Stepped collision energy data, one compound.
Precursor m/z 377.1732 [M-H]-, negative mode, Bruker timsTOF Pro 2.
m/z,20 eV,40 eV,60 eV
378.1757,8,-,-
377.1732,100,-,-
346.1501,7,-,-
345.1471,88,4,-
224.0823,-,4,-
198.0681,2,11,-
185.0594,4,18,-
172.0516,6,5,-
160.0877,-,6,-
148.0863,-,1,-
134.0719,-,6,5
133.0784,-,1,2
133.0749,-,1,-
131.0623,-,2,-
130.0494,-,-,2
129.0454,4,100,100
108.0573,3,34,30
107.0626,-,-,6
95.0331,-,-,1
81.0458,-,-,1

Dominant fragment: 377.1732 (C20H21N6O2-) at low energy, 129.0454 (C8H5N2-) at high energy.
Determine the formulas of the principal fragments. 345.1471 C19H17N6O-; 198.0681 C11H8N3O-; 129.0454 C8H5N2-; 108.0573 C5H6N3-
Which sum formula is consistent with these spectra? C20H22N6O2
Structural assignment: COC1CC(CNC(=O)c2cnc3cnccc3c2)N(c2cc(C)ncn2)C1
